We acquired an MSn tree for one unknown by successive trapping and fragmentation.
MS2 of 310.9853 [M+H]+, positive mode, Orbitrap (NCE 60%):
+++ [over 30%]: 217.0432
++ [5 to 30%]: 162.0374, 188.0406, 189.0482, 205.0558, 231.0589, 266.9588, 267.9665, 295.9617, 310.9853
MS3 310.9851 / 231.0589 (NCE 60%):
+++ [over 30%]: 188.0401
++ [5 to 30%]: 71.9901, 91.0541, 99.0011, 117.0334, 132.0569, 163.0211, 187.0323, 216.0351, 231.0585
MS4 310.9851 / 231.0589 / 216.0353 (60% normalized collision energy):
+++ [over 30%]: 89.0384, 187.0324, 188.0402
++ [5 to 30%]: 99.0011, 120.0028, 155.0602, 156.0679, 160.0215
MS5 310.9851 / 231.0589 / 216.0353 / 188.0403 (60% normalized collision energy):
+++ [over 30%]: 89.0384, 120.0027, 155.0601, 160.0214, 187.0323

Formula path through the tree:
C12H12BrN2OS+, minus BrH gives C12H11N2OS+, minus CH3 gives C11H8N2OS+, minus CO gives C10H8N2S+
{"formula": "C12H11BrN2OS", "smiles": "COc1ccc(C2=CSC3=NCCN23)cc1Br", "name": "3-(3-bromo-4-methoxyphenyl)-5,6-dihydroimidazo[2,1-b][1,3]thiazole"}
